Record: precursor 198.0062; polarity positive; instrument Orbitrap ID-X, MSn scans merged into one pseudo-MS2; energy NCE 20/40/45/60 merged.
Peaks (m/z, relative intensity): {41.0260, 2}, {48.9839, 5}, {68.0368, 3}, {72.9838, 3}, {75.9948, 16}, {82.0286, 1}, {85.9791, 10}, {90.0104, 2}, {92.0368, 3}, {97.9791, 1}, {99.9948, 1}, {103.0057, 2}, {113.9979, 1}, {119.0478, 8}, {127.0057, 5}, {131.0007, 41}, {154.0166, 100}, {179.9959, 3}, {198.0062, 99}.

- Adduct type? [M+H]+
- Enter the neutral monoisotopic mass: 196.9992
- Which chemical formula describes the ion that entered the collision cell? C7H5ClN3O2+
- Which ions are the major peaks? 154.0166 C6H5ClN3+, 119.0478 C6H5N3+
- Which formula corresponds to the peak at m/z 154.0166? C6H5ClN3+
- Can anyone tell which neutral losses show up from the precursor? CO2 (carbon dioxide) to 154.0166
- Formula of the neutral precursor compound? C7H4ClN3O2
- Unsaturation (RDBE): 7
- Which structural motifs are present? carboxylic acid, imidazole, pyrimidine, aryl chloride
- Any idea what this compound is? 6-chloroimidazo[1,2-a]pyrimidine-3-carboxylic acid
- Give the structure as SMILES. O=C(O)c1cnc2ncc(Cl)cn12
